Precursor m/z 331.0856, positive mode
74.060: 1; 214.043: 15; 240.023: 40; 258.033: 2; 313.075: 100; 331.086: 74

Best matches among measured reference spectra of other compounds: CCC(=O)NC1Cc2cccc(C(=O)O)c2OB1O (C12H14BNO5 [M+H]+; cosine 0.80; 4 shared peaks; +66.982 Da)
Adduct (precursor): [M+H]+
Empirical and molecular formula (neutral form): C15H14N4O3S
Peak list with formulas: 313.075 C15H13N4O2S+; 240.023 C12H6N3OS+; 214.043 C11H8N3S+
SMILES: O=C(NC(CO)CO)c1nccnc1-c1nc2ccccc2s1
Instrument: Orbitrap ID-X
Collision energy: NCE 15%
